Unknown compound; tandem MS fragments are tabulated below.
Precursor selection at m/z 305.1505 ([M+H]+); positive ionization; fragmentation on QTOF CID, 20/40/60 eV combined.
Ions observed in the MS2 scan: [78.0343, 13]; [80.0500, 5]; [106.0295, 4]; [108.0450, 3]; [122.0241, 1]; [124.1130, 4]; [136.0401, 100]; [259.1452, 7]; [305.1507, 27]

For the [M+H]+ case the neutral comes to 305.1505 - 1.0073 = 304.1432 Da.
Got 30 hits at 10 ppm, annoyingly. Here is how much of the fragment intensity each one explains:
C9H20N8O2S +0.8 ppm, 100%
C16H20N2O4 +3.0 ppm, 100%
C10H21N6O3P +6.4 ppm, 100%
Coverage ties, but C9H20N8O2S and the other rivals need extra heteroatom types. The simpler C16H20N2O4 is right (+3.0 ppm; RDBE 8).
Annotated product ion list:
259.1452 C15H19N2O2+, loss of formic acid (or H2O + CO) (CH2O2)
136.0401 C7H6NO2+, loss of C9H15NO2
106.0295 C6H4NO+, loss of C10H17NO3
80.0500 C5H6N+, loss of C11H15NO4
78.0343 C5H4N+, loss of C11H17NO4
Pieces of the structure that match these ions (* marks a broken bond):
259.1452 *C1CC2CCCCC2N1C(=O)c1cccnc1OC
136.0401 *C(=O)c1cccnc1OC
106.0295 *c1cccnc1OC
80.0500 *c1cccnc1*
Pretty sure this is 1-(2-methoxypyridine-3-carbonyl)-octahydro-1H-indole-2-carboxylic acid, C16H20N2O4, SMILES C12CCCCC1CC(C(=O)O)N2C(=O)c1cccnc1OC.
